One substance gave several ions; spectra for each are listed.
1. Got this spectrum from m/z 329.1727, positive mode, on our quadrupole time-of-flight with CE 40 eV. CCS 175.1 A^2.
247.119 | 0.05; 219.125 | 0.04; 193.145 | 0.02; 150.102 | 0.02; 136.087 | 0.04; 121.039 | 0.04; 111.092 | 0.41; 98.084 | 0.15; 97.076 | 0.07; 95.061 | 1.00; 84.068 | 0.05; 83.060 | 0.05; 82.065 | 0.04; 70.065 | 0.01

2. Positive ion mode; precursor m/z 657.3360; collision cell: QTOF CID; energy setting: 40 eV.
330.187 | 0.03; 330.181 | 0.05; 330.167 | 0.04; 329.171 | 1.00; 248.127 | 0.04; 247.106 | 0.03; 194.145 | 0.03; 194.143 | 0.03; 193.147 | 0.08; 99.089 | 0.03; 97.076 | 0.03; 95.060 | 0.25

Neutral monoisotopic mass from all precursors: 328.1654 from 329.1727 as [M+H]+, 328.1644 from 657.3360 as [2M+H]+.
Formula: C16H20N6O2
Fragments: from the [2M+H]+ precursor, 329.171 C16H21N6O2+; 97.076 C5H9N2+; 95.060 C5H7N2+
Smiles: Cn1ccnc1CN1CCN(Cc2nc(-c3ccco3)no2)CC1
Name: 1-{[3-(furan-2-yl)-1,2,4-oxadiazol-5-yl]methyl}-4-[(1-methyl-1H-imidazol-2-yl)methyl]piperazine
